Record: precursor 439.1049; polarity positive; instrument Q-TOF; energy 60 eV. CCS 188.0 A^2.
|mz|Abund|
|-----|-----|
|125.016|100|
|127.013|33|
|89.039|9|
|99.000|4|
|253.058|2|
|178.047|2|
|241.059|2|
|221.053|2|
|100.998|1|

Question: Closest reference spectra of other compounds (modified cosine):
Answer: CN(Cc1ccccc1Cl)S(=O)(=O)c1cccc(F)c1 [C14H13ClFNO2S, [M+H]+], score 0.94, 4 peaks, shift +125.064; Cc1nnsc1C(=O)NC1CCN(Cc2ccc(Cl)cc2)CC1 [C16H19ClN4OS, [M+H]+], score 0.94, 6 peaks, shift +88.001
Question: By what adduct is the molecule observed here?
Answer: [M+H]+
Question: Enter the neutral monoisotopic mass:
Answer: 438.0958
Question: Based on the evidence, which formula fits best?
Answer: C21H18ClF3N2O3
Question: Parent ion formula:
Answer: C21H19ClF3N2O3+
Question: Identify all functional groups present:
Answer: alcohol, benzene ring, trifluoromethyl, aryl chloride
Question: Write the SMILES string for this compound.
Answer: O=c1c(C(F)(F)F)cc(-c2ccccc2)nn1CC(O)COCc1ccccc1Cl
Question: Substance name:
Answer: 2-{3-[(2-chlorophenyl)methoxy]-2-hydroxypropyl}-6-phenyl-4-(trifluoromethyl)-2,3-dihydropyridazin-3-one
